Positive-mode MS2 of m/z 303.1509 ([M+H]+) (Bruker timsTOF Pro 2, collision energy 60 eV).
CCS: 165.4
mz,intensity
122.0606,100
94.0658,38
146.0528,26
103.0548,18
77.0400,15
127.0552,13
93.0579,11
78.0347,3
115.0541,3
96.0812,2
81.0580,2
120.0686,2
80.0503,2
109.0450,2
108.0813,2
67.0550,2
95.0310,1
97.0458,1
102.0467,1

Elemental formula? C17H19FN2O2
Top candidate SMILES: Cc1cc(C)c(C(=O)N2CC(O)CC2c2cccc(F)c2)[nH]1
